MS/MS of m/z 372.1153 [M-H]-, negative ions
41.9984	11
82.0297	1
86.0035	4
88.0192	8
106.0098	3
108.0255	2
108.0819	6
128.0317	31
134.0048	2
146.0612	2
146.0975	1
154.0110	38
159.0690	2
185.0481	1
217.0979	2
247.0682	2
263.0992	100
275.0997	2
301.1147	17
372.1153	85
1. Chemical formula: C19H17F2N3O3
2. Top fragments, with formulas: 154.0110 C7H2F2NO-, 128.0317 C6H4F2N-, 41.9984 CNO-
3. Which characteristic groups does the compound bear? amide, ketone, benzene ring, aryl fluoride, alkyne
4. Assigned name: GLP-26
5. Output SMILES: C#CCNC(=O)C(=O)c1c(C)c(C(=O)Nc2ccc(F)c(F)c2)n(C)c1C
6. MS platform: Orbitrap ID-X, MSn scans merged into one pseudo-MS2
7. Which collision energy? stepped or merged NCE 20/30/40/60
